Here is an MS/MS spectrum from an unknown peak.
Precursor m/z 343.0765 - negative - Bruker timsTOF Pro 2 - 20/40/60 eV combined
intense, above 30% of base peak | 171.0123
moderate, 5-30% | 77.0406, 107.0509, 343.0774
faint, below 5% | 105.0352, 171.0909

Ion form [M-H]-; neutral M computed as 343.0765 + 1.0073 = 344.0838.
Formula: C17H16N2O4S, +2.0 ppm, RDBE 11 (one of 101 candidates at 10 ppm).
Breaking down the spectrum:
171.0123 C7H7O3S-, loss of C10H8N2O
107.0509 C7H7O-, loss of C10H8N2O3S
77.0406 C6H5-, loss of C11H10N2O4S
It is 2-methoxy-N-(3-methyl-5-phenyl-1,2-oxazol-4-yl)benzene-1-sulfonamide, C17H16N2O4S; SMILES string COc1ccccc1S(=O)(=O)Nc1c(C)noc1-c1ccccc1.
